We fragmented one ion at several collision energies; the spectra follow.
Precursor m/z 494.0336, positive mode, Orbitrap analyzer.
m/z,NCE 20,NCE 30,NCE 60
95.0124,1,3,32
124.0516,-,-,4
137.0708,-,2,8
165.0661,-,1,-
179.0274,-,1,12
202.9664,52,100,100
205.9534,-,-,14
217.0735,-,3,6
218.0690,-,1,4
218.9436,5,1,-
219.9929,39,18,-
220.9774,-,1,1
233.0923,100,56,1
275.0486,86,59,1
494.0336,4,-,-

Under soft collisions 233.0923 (C12H13N2O3+) leads; under hard collisions 202.9664 (C8H5Cl2O2+) leads.
What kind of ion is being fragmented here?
[M+H]+
Assign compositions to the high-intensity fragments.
275.0486 C13H11N2O3S+, 233.0923 C12H13N2O3+, 219.9929 C8H8Cl2NO2+, 202.9664 C8H5Cl2O2+, 179.0274 C8H7N2OS+, 95.0124 C5H3O2+
Neutral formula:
C21H17Cl2N3O5S
Q: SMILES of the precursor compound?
COc1ccc(NC(=O)c2ccco2)cc1NC(=S)NC(=O)c1cc(Cl)cc(Cl)c1OC
